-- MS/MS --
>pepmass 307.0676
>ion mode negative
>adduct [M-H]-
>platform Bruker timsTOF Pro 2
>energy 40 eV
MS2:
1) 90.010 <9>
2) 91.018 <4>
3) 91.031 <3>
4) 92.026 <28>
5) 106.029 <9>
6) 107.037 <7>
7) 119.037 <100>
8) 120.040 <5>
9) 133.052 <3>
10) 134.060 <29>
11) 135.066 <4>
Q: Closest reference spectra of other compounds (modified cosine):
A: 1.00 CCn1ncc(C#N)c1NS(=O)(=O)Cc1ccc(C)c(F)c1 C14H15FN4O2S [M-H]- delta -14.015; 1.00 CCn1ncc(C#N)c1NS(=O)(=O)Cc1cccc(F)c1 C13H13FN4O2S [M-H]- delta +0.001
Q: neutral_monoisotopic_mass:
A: 308.0743
Q: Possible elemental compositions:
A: C7H19Cl2FN6S (-1.4 ppm), C13H13FN4O2S (+1.8 ppm), C11H18FN2O3PS (-3.6 ppm), C17H18Cl2O (+4.6 ppm); 68 CHNOPSFCl formulas within 10 ppm
Q: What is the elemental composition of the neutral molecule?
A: C13H13FN4O2S
Q: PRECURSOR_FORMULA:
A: C13H12FN4O2S-
Q: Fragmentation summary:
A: 119.037 C5H3N4-; 90.010 C4N3-
Q: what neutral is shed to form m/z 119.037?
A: C8H9FO2S
Q: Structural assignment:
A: CCn1ncc(C#N)c1NS(=O)(=O)Cc1ccccc1F
